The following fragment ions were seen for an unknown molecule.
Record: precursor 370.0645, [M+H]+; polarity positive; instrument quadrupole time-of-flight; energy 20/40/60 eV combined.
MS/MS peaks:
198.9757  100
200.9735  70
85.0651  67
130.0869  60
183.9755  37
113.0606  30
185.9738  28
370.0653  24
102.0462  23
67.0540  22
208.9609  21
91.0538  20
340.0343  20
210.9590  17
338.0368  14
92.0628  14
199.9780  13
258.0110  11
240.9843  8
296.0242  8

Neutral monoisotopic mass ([M+H]+): 370.0645 - 1.0073 = 369.0572 Da
Elemental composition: C16H20BrNO4, -0.9 ppm, RDBE 7.
Subformula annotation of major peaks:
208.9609 C9H6BrO+, loss of C7H15NO3
198.9757 C8H8BrO+, loss of C8H13NO3
183.9755 C7H7BrN+, loss of C9H14O4
130.0869 C6H12NO2+, loss of C10H9BrO2
113.0606 C6H9O2+, loss of C10H12BrNO2
85.0651 C5H9O+, loss of C11H12BrNO3
67.0540 C5H7+, loss of C11H14BrNO4
Substructure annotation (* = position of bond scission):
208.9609 *C(=O)CC(*)c1cccc(Br)c1
183.9755 *NC(*)c1cccc(Br)c1
130.0869 *NC(=O)C1CCOCC1
113.0606 *C(=O)C1CCOCC1
Solution: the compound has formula C16H20BrNO4 and SMILES COC(=O)CC(NC(=O)C1CCOCC1)c1cccc(Br)c1.
